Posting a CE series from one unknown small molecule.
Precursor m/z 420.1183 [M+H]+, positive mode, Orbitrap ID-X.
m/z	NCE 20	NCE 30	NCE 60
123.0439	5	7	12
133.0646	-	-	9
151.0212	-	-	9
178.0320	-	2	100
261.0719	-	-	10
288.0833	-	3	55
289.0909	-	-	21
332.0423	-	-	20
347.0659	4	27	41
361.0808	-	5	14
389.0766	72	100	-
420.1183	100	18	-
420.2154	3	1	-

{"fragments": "389.0766 C19H15F2N2O3S+, 361.0808 C18H15F2N2O2S+, 347.0659 C17H13F2N2O2S+, 332.0423 C16H10F2N2O2S+", "formula": "C20H19F2N3O3S", "smiles": "c1(-n2c(-c3ccc(OC)cc3)cnc2SCC(=O)NC)ccc(OC(F)F)cc1"}
